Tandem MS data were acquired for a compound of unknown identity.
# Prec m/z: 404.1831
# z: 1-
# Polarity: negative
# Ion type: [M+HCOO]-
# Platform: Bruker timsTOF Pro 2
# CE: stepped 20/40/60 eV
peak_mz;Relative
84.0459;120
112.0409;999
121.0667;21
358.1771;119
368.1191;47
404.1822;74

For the [M+HCOO]- case the neutral comes to 404.1831 - 44.9982 = 359.1849 Da.
Elemental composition C19H25N3O4 (+1.1 ppm, RDBE 9), picked from 49 formulas within 10 ppm.
Annotated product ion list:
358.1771 C19H24N3O4-, loss of formic acid from the adduct (CH2O2)
112.0409 C5H6NO2-, loss of C15H20N2O4
84.0459 C4H6NO-, loss of C16H20N2O5
Spectrum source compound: C1C(=O)N(C2CN(C(=O)COc3ccc(C)cc3C)C2)CC1C(=O)NC, C19H25N3O4.
